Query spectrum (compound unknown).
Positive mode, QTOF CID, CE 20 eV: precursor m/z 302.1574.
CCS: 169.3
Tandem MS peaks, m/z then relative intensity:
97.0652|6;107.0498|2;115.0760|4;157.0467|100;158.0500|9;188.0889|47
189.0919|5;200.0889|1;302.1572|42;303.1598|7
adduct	[M+H]+
formula	C15H21F2NO3
smiles	CN(Cc1ccc(OC(F)F)cc1)C1(CO)CCOCC1
